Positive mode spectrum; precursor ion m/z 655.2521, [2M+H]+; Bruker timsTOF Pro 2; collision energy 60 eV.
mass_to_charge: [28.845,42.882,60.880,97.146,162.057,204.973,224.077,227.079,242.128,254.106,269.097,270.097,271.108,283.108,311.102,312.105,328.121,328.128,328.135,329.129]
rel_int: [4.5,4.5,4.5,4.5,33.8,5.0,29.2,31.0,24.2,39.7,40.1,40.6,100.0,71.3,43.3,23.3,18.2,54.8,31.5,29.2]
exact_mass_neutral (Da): 327.1219
What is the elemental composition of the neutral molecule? C17H17N3O4
Total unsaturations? 11
Any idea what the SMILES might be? NC(=O)COc1ccc(NC(=O)c2cc(C3CC3)[nH]c(=O)c2)cc1
